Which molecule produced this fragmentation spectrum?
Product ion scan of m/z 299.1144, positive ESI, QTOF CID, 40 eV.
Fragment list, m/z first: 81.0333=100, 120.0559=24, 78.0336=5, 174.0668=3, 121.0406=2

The [M+H]+ assignment implies a neutral mass of 299.1144 - 1.0073 = 298.1071 Da.
Mass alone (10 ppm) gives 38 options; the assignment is C15H14N4O3, error +1.8 ppm, RDBE 11.
What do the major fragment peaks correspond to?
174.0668 C9H8N3O+, loss of C6H7NO2
120.0559 C6H6N3+, loss of C9H9NO3
81.0333 C5H5O+, loss of C10H10N4O2
78.0336 C5H4N+, loss of C10H11N3O3
Everything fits O=C(CCc1nc(-c2ccccn2)no1)NCc1ccco1, a C15H14N4O3 molecule.
